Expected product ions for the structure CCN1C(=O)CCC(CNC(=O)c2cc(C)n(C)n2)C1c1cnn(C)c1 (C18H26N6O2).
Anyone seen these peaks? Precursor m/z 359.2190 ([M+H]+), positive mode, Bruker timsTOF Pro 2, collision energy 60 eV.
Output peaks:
#Product m/z	RA [%]	annotation
77.038	7
79.054	7
92.049	5	C6H6N+
94.065	4	C6H8N+
95.060	7	C5H7N2+
104.049	3	C7H6N+
106.065	12	C7H8N+
118.053	10	C7H6N2+
119.061	4	C7H7N2+
121.076	13	C7H9N2+
123.056	31	C6H7N2O+
132.069	7	C8H8N2+
132.081	3	C9H10N+
133.076	100	C8H9N2+
147.093	7	C9H11N2+
149.107	3	C9H13N2+
